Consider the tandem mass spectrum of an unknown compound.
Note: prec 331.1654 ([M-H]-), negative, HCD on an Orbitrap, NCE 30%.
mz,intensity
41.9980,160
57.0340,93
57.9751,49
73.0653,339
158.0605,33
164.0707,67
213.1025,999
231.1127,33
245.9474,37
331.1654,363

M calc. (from [M-H]-): 331.1654 + 1.0073 = 332.1727 Da
We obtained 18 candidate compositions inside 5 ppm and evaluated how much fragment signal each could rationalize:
C12H25N6O3P +0.3 ppm, 93%
C11H21FN8O3 +1.8 ppm, 93%
C18H24N2O4 -2.8 ppm, 95%
C9H26FN6O4P -3.1 ppm, 92%
Parsimony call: C18H24N2O4 (-2.8 ppm, RDBE 8) beats C12H25N6O3P, which covers the fragments equally but needs more heteroatom kinds.
Product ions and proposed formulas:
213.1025 C13H13N2O-, loss of C5H10O3
164.0707 C9H10NO2-, loss of C9H13NO2
73.0653 C4H9O-, loss of C14H14N2O3
57.0340 C3H5O-, loss of C15H18N2O3
41.9980 CNO-, loss of C17H23NO3; cyanate
Portions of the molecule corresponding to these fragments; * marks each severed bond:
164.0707 *C(C(=O)O)N(*)Cc1ccccc1
73.0653 *OC(C)(C)C
The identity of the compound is C(C)(C)(C)OC(=O)N1CC2CC1C(C(=O)O)N2Cc1ccccc1, formula C18H24N2O4.
